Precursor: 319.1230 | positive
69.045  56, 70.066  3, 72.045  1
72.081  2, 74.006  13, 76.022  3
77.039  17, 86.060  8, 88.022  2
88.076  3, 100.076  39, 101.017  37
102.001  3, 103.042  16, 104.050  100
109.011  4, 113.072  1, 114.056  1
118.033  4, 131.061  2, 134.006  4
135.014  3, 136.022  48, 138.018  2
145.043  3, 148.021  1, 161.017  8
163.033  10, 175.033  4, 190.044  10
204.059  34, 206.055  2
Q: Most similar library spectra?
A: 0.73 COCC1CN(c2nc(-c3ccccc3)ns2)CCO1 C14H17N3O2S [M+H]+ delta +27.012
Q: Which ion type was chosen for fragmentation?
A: [M+H]+
Q: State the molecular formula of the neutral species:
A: C15H18N4O2S
Q: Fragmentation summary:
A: 204.059 C10H10N3S+; 190.044 C9H8N3S+; 163.033 C8H7N2S+; 161.017 C8H5N2S+; 100.076 C5H10NO+; 86.060 C4H8NO+; 77.039 C6H5+; 69.045 C3H5N2+
Q: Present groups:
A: amide, benzene ring, morpholine
Q: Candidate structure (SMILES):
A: CN(CC(=O)N1CCOCC1)c1nc(-c2ccccc2)ns1
Q: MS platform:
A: Bruker timsTOF Pro 2
Q: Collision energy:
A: 60 eV
Q: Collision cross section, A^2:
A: 174.3
